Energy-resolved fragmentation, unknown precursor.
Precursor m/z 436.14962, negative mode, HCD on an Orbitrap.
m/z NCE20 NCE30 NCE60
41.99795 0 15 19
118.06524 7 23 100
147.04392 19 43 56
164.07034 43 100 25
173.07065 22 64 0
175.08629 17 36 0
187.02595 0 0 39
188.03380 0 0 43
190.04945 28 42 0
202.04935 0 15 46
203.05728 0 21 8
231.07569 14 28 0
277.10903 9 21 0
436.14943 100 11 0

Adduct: [M-H]-
Fragments: 231.07569 C12H11N2O3-, 190.04945 C10H8NO3-, 175.08629 C10H11N2O-, 173.07065 C10H9N2O-, 164.07034 C9H10NO2-, 41.99795 CNO-
Formula: C23H23N3O6
Smiles: COc1ccc(-c2ccc(=O)n(CC(=O)NC(Cc3ccccc3)C(=O)O)n2)cc1OC
